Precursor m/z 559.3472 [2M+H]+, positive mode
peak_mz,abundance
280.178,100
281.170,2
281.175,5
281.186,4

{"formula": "C13H21N5O2", "instrument": "Bruker timsTOF Pro 2", "collision_energy": "20 eV", "ccs": "218.7"}
